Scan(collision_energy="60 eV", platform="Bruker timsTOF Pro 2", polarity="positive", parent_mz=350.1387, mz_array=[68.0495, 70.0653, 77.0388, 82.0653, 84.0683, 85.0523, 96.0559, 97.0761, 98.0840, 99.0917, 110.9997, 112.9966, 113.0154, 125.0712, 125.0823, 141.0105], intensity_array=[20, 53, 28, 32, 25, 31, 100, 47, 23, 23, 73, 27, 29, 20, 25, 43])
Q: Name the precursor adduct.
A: [M+H]+
Q: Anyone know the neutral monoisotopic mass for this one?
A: 349.1306
Q: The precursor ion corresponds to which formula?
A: C16H21ClN5O2+
Q: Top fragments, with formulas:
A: 110.9997 C6H4Cl+; 96.0559 C4H6N3+; 70.0653 C4H8N+
Q: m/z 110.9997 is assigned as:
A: C6H4Cl+
Q: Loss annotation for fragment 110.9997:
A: C10H17N5O2
Q: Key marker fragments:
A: 77.0388 = phenyl
Q: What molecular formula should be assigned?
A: C16H20ClN5O2
Q: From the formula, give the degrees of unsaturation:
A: 9
Q: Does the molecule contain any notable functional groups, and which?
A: amide; tertiary amine; benzene ring; piperazine; aryl chloride
Q: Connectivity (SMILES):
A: Cc1nc(CN2CCN(C(=O)COc3ccc(Cl)cc3)CC2)n[nH]1
